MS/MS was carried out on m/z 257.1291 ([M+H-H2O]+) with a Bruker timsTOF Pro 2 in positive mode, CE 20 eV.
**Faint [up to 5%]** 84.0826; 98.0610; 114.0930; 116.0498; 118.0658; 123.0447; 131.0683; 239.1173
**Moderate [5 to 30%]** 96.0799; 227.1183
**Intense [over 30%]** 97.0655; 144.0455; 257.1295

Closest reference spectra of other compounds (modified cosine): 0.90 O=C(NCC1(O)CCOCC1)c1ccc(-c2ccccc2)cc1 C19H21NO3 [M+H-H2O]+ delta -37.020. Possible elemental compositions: C15H18N2O3 (+2.4 ppm), C14H23ClO3 (-4.3 ppm), C12H22ClF3O (+4.6 ppm), C9H20F2N2O5 (-6.0 ppm); 19 CHNOPSFCl formulas within 10 ppm. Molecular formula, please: C15H18N2O3. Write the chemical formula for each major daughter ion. 227.1183 C14H15N2O+; 144.0455 C9H6NO+; 97.0655 C6H9O+. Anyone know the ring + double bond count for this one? 8. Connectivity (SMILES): c1(C(=O)NCC2(O)CCOCC2)cc2ccccc2[nH]1.
